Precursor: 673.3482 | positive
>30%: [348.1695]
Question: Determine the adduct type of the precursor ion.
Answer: [2M+Na]+
Question: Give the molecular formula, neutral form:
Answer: C19H23N3O2
Question: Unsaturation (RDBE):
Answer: 10
Question: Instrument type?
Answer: Bruker timsTOF Pro 2
Question: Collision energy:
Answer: 20 eV
Question: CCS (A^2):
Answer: 255.3
